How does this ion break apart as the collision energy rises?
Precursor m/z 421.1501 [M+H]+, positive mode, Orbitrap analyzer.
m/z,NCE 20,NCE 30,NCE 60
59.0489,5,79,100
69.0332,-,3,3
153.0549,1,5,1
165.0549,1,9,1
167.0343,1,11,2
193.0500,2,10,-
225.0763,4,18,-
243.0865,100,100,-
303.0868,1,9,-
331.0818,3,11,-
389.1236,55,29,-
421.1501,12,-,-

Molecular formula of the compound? C21H24O9. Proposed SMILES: COC(=O)c1cc(OC)cc(OC)c1C(=O)c1coc(CC(C)OC)c(OC)c1=O.
